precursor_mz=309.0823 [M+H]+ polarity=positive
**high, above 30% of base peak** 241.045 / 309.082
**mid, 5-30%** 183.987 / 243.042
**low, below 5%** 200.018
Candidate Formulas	C13H13FN4O2S (+2.3 ppm), C7H16Cl2F2N6O (+6.3 ppm), C10H17N2O7P (-7.5 ppm); 65 CHNOPSFCl formulas within 10 ppm
Formula	C13H13FN4O2S
Precursor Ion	C13H14FN4O2S+
Smiles	C(#N)c1c(F)cccc1S(=O)(=O)N(C)CCn1cccn1
Instrument	Bruker timsTOF Pro 2
Collision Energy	20 eV
Ccs	159.3
